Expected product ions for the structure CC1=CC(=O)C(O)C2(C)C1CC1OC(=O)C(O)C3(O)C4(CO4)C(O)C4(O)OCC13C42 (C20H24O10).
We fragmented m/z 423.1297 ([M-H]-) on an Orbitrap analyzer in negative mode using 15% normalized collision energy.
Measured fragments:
Abundant [30-100%]: 331.1177 [C18H19O6-] / 301.1071 [C17H17O5-]
Less abundant [5-30%]: 313.1072 [C18H17O5-] / 423.1289 [C20H23O10-] / 375.1075 [C19H19O8-] / 387.1078 [C20H19O8-] / 343.1176 [C19H19O6-] / 341.1023 [C19H17O6-] / 329.1022 [C18H17O6-] / 359.1126 [C19H19O7-] / 405.1185 [C20H21O9-]
Low abundance [0-5%]: 285.1123 [C17H17O4-] / 297.1122 [C18H17O4-] / 315.1227 [C18H19O5-] / 303.1230 [C17H19O5-] / 287.1281 [C17H19O4-] / 273.1124 [C16H17O4-]
